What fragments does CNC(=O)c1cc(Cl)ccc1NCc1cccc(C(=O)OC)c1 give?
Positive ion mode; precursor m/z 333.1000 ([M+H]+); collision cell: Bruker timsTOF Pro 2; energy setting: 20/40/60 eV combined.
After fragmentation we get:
LARGE (> 30 %):
91.055, 119.050, 149.060, 244.053, 302.059
MEDIUM (5–30 %):
166.006, 180.081, 181.089, 214.043, 242.038, 270.033, 301.075
CCS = 175.3
